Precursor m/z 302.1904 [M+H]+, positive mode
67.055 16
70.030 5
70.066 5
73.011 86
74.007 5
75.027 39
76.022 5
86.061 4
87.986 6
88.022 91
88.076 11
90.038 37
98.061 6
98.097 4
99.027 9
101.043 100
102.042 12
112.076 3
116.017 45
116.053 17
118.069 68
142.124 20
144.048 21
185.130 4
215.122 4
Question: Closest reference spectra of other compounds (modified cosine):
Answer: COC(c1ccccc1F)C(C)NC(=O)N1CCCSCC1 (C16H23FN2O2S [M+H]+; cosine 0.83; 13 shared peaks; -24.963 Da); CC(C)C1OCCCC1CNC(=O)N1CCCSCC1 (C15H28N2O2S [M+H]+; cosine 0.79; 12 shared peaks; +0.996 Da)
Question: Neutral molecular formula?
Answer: C14H27N3O2S
Question: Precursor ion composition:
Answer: C14H28N3O2S+
Question: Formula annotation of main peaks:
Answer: 118.069 C5H12NS+, 116.017 C4H6NOS+, 101.043 C5H9S+, 88.022 C3H6NS+, 73.011 C3H5S+
Question: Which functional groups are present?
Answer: tertiary amine; urea; thioether; morpholine
Question: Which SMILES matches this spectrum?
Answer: CC(NC(=O)N1CCCSCC1)C(C)N1CCOCC1
Question: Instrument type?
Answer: Bruker timsTOF Pro 2
Question: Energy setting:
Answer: 60 eV
Question: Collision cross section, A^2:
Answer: 169.5
